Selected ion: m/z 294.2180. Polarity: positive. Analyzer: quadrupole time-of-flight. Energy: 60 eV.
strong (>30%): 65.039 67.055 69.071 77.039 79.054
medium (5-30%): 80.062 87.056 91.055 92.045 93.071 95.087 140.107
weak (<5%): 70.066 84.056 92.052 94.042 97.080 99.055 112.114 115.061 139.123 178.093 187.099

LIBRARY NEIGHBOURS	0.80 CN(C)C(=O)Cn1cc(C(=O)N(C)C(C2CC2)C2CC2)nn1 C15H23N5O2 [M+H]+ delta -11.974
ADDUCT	[M+H]+
FORMULA	C16H27N3O2
SMILES	C1(C(=O)NCCNC(=O)NC(C2CC2)C2CC2)CCCC1
